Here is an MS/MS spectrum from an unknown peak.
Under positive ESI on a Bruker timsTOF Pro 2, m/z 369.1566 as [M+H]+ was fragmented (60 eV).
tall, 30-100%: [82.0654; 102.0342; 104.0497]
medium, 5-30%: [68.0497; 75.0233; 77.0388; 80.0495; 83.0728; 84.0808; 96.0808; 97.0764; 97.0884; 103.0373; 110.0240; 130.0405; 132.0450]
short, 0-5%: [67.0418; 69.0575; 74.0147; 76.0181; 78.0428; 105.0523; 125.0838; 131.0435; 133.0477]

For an [M+H]+ ion, the uncharged species has mass 369.1566 - 1.0073 = 368.1493 Da.
My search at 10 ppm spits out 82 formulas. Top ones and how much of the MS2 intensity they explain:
C12H20N10O2S +0.5 ppm, 100%
C16H21FN4O5 -0.7 ppm, 100%
C19H20N4O4 +2.4 ppm, 100%
Tie-break: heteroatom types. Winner C19H20N4O4 (+2.4 ppm, RDBE 12); runner-up C12H20N10O2S needs more element kinds.
Identify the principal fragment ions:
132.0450 C8H6NO+, loss of C11H15N3O3
110.0240 C5H4NO2+, loss of C14H17N3O2
104.0497 C7H6N+, loss of C12H15N3O4
102.0342 C7H4N+, loss of C12H17N3O4
97.0764 C5H9N2+, loss of C14H12N2O4
84.0808 C5H10N+, loss of C14H11N3O4; tetrahydropyridinium (piperidine type)
83.0728 C5H9N+, loss of C14H12N3O4
82.0654 C5H8N+, loss of C14H13N3O4
77.0388 C6H5+, loss of C13H16N4O4; phenyl
Cleaved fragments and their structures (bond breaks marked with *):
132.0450 *COc1ccc(C#N)cc1
110.0240 *C(=O)c1cc(C)on1
104.0497 *c1ccc(C#N)cc1
102.0342 *c1ccc(C#N)cc1
Formula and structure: C19H20N4O4; Cc1cc(C(=O)NC2CCN(C(=O)COc3ccc(C#N)cc3)CC2)no1
